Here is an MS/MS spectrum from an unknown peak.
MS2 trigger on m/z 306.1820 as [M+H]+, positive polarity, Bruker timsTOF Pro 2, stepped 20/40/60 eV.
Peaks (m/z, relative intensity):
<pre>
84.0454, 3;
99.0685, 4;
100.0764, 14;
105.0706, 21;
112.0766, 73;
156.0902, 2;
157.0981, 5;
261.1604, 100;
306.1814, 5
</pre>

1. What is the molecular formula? C16H23N3O3
2. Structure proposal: Cc1ccc(CNC(=O)CN2CCOC(C)C2C(N)=O)cc1
